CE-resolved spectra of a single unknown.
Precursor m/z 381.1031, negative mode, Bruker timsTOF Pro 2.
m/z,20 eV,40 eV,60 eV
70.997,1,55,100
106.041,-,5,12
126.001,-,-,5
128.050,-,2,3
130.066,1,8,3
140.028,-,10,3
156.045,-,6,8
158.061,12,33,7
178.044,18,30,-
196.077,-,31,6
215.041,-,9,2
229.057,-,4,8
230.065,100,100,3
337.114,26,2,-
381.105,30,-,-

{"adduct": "[M-H]-", "formula": "C19H18N4O3S", "smiles": "Cc1nc(-c2cnn(C)c2)sc1C(=O)N1Cc2ccccc2CC1C(=O)O"}
